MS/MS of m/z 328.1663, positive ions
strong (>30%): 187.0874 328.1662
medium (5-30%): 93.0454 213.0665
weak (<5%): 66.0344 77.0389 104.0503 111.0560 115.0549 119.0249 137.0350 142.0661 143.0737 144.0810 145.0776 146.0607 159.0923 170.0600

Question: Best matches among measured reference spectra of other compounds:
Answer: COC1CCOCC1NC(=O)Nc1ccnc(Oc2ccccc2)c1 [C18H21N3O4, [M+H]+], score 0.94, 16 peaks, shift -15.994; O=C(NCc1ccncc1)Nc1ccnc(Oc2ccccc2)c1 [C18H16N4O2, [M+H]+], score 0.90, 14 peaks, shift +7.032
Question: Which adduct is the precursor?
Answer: [M+H]+
Question: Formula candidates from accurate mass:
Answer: C11H27ClN5O2P (-0.2 ppm), C9H23FN7O3P (+1.9 ppm), C18H21N3O3 (+2.2 ppm), C12H23F2N3O5 (-4.7 ppm); 36 CHNOPSFCl formulas within 10 ppm
Question: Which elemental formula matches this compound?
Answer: C18H21N3O3
Question: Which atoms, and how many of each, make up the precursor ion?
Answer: C18H22N3O3+
Question: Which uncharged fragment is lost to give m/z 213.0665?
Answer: C6H13NO
Question: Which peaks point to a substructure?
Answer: 77.0389 = phenyl
Question: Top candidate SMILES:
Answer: n1ccc(NC(=O)NC2CCC(O)CC2)cc1Oc1ccccc1
Question: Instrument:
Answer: Bruker timsTOF Pro 2
Question: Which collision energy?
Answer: 20/40/60 eV combined
Question: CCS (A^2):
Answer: 187.9
